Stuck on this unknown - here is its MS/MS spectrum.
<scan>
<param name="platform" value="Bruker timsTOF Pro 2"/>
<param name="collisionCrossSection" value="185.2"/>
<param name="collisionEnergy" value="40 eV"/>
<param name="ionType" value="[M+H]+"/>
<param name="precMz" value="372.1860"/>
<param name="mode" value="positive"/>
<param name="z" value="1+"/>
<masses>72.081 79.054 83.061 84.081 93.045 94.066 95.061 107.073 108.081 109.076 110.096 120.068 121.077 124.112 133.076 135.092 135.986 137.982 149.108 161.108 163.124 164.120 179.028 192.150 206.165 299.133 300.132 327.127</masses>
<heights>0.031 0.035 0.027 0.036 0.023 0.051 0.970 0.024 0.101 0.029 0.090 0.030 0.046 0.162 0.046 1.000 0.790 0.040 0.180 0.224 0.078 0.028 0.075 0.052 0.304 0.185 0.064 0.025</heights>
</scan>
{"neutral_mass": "371.1780", "precursor_ion": "C19H26N5OS+", "fragments": "299.133 C16H19N4S+, 206.165 C12H20N3+, 161.108 C10H13N2+, 149.108 C9H13N2+, 135.986 C6H2NOS+, 135.092 C8H11N2+, 124.112 C8H14N+, 95.061 C5H7N2+", "formula": "C19H25N5OS", "smiles": "N1(CC)CCCC(CN(C)C(=O)c2sccc2C#N)C1c1cnn(C)c1", "name": "3-cyano-N-{[(2R,3S)-1-ethyl-2-(1-methyl-1H-pyrazol-4-yl)piperidin-3-yl]methyl}-N-methylthiophene-2-carboxamide"}
